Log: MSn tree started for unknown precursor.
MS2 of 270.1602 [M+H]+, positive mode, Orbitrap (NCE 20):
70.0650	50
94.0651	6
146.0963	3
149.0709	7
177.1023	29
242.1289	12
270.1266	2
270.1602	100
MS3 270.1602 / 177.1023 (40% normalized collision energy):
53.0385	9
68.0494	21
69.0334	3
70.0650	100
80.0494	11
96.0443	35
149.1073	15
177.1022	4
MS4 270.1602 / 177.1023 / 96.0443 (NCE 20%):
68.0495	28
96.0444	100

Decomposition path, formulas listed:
C16H20N3O+, minus C6H7N gives C10H13N2O+, minus C5H7N gives C5H6NO+
{"formula": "C16H19N3O", "smiles": "C1CC1(C#N)CC(=O)N1CCC(Nc2ccccc2)C1"}
